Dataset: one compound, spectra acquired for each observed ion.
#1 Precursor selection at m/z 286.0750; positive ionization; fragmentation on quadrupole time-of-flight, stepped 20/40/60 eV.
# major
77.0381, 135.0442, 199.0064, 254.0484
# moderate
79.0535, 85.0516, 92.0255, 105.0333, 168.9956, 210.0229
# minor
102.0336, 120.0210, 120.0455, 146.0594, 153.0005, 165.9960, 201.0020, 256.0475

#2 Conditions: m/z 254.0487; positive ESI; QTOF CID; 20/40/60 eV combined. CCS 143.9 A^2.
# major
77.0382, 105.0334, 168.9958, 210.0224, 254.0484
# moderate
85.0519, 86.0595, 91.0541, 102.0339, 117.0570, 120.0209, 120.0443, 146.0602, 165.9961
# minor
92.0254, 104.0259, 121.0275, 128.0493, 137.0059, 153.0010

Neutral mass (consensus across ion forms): 285.0677 from 286.0750 as [M+H]+, 285.0676 from 254.0487 as [M+H-CH3OH]+
Q: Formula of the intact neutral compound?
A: C12H15NO5S
Q: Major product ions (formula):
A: from the [M+H]+ precursor, 254.0484 C11H12NO4S+; 199.0064 C8H7O4S+; 135.0442 C8H7O2+; 92.0255 C6H4O+; 77.0381 C6H5+
Q: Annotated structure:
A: COC(=O)c1ccccc1S(=O)(=O)N1CCOCC1
Q: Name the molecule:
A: methyl 2-(morpholine-4-sulfonyl)benzoate
